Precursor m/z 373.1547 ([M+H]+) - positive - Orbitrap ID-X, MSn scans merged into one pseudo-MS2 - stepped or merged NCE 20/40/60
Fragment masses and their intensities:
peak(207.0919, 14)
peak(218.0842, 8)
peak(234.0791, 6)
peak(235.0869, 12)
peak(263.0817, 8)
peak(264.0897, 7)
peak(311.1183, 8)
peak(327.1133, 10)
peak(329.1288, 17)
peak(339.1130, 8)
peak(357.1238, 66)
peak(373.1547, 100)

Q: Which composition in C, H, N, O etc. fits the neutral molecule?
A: C23H20N2O3
Q: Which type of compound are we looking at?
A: Diphenylethers
Q: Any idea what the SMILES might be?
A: COc1cc2nccc(Nc3cccc(Oc4ccccc4)c3)c2cc1OC
